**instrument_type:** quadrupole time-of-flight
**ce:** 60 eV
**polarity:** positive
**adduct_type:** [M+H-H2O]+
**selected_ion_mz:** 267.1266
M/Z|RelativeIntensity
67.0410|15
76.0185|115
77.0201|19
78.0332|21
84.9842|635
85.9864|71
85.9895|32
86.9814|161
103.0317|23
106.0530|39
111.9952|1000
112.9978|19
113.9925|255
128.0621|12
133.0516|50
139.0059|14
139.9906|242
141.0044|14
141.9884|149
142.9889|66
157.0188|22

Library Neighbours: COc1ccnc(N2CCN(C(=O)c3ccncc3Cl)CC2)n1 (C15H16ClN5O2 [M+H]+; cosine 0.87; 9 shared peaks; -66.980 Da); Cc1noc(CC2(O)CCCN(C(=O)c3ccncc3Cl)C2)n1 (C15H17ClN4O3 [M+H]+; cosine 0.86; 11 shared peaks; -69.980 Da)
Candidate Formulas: C11H22ClFN2O3 (-1.4 ppm), C14H21ClN2O2 (+2.6 ppm), C12H26ClO3P (-3.2 ppm), C10H19F3N4S (+5.8 ppm); 26 CHNOPSFCl formulas within 10 ppm
Formula: C14H21ClN2O2
Fragments: 139.9906 C6H3ClNO+; 111.9952 C5H3ClN+; 106.0530 C6H6N2+; 76.0185 C5H2N+
Rdbe: 5
Smiles: C(CO)C(CC)(CC)CNC(=O)c1ccncc1Cl
